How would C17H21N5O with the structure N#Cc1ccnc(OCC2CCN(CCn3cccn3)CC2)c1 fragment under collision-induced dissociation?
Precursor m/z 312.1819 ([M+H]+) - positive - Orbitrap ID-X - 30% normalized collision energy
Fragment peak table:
mz_values = [95.060,124.112,192.150,244.145,312.181];
intensity_values = [9,45,100,28,2];
ion = ["C5H7N2+","C8H14N+","C11H18N3+","C14H18N3O+","C17H22N5O+"]
